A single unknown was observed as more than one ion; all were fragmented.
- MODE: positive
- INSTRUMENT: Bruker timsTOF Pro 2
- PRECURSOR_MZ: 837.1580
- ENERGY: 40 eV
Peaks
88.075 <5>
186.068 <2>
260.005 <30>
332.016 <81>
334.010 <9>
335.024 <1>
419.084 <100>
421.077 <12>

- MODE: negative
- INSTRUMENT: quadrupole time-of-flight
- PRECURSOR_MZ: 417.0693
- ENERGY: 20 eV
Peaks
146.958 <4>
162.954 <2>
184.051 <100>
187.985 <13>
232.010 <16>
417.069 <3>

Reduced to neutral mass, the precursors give 418.0754 from 837.1580 as [2M+H]+, 418.0766 from 417.0693 as [M-H]-.
FORMULA: C18H18N4O4S2
FRAGMENTS: from the [M-H]- precursor, 232.010 C8H10NO3S2-; 187.985 C6H6NO2S2-; 184.051 C10H6N3O-; 146.958 C4H3O2S2-
SMILES: c1cc(-c2cccc(NC(=O)c3sccc3S(=O)(=O)N3CCOCC3)c2)[nH]n1
